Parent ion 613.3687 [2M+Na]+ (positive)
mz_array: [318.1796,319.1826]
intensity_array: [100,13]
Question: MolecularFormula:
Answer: C15H25N3O3
Question: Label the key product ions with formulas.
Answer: 318.1796 C15H25N3NaO3+
Question: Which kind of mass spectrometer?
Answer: Bruker timsTOF Pro 2
Question: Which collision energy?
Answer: 40 eV
Question: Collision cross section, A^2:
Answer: 245.6
